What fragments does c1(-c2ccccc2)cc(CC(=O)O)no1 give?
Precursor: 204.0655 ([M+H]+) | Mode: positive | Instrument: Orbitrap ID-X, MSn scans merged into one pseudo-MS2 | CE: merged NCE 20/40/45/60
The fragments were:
51.0229 10
63.0228 10
77.0384 8 C6H5+
89.0384 30
95.0490 9
103.0540 12
105.0333 11
116.0493 52 C8H6N+
117.0571 4 C8H7N+
130.0650 14 C9H8N+
144.0442 90 C9H6NO+
160.0757 3 C10H10NO+
161.0470 100
176.0703 17 C10H10NO2+
189.0420 3
204.0652 68 C11H10NO3+
